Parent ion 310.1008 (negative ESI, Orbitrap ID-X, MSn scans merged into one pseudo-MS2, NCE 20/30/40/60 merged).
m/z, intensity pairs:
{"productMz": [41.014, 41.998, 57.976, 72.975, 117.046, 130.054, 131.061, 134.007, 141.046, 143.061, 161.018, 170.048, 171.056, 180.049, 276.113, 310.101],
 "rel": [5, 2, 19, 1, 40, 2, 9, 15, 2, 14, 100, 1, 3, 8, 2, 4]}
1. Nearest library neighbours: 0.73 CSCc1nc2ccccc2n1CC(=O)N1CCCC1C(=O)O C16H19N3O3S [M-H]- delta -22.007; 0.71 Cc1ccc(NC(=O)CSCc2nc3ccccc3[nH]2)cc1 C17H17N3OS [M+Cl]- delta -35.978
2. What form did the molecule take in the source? [M-H]-
3. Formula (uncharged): C17H17N3OS
4. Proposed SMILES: O=C(CSCc1nc2ccccc2[nH]1)NCc1ccccc1
5. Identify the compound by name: 2-[(1H-benzimidazol-2-ylmethyl)sulfanyl]-N-benzylacetamide
